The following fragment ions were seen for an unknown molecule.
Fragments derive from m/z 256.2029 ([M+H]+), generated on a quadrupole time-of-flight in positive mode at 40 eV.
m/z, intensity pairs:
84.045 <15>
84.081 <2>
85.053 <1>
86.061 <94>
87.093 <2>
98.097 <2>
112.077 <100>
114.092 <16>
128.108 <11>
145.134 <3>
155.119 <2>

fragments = 145.134 C7H17N2O+; 128.108 C7H14NO+; 114.092 C6H12NO+; 112.077 C6H10NO+; 86.061 C4H8NO+; 84.045 C4H6NO+
formula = C13H25N3O2
rdbe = 3
groups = lactam; secondary amine; morpholine
smiles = CCN1CC(NC(C)CC2COCCN2)CC1=O
